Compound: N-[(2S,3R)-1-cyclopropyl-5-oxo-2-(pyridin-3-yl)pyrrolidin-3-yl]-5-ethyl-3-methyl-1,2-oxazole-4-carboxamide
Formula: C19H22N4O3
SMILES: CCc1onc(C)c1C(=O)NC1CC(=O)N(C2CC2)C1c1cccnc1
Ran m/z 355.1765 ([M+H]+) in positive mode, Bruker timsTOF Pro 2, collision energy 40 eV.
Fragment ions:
173.1079 = 100 C11H13N2+
118.0659 = 64 C8H8N+
201.1030 = 51 C12H13N2O+
138.0557 = 27 C7H8NO2+
145.0768 = 26 C9H9N2+
120.0452 = 20 C7H6NO+
117.0580 = 14 C8H7N+
91.0553 = 9
82.0298 = 9 C4H4NO+
92.0507 = 9 C6H6N+
256.1090 = 8 C14H14N3O2+
158.0892 = 7
173.0715 = 6 C10H9N2O+
160.0635 = 4 C9H8N2O+
156.0813 = 4 C11H10N+
